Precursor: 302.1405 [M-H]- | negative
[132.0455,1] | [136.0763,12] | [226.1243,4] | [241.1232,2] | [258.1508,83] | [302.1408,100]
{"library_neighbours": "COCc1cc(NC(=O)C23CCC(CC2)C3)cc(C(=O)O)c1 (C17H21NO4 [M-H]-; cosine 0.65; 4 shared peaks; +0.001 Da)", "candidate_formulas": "C8H23FN5O4P (+2.0 ppm), C17H21NO4 (+2.4 ppm), C14H25NO4S (-8.8 ppm), C12H19F2N5O2 (-9.6 ppm); 23 CHNOPSFCl formulas within 10 ppm", "formula": "C17H21NO4", "fragments": "258.1508 C16H20NO2-, 226.1243 C15H16NO-, 136.0763 C8H10NO-", "smiles": "COCc1cc(NC(=O)CC2=CCCCC2)cc(C(=O)O)c1", "instrument": "Bruker timsTOF Pro 2", "collision_energy": "20 eV", "ccs": "179.7"}
